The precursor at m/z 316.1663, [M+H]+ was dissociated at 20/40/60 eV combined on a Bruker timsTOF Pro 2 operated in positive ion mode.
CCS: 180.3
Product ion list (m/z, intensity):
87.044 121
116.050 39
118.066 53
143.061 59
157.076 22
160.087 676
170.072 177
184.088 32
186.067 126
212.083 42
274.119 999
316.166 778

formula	C17H21N3O3
smiles	CC(C)n1nc(-c2ccccc2)cc1NC(=O)C1COCCO1
name	N-[3-phenyl-1-(propan-2-yl)-1H-pyrazol-5-yl]-1,4-dioxane-2-carboxamide
